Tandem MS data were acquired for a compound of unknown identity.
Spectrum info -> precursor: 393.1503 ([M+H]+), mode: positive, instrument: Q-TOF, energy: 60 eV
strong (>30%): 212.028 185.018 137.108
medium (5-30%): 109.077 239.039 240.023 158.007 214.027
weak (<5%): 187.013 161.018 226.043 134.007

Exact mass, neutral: 392.1419. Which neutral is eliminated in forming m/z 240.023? C8H15N3. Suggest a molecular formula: C20H20N6OS. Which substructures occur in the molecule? amide; benzene ring; pyrazole; thiazole. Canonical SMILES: Cc1cc(C)n(CCCNC(=O)c2nccnc2-c2nc3ccccc3s2)n1.
